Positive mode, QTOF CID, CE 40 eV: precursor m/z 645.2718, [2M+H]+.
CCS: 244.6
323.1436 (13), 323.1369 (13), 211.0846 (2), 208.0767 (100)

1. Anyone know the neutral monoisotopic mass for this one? 322.1329
2. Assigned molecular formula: C16H19FN2O4
3. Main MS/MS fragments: 208.0767 C11H11FNO2+
4. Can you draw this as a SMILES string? O=C(O)C1CCCN1C(=O)c1ccc(N2CCOCC2)c(F)c1
5. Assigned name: (2R)-1-[3-fluoro-4-(morpholin-4-yl)benzoyl]pyrrolidine-2-carboxylic acid
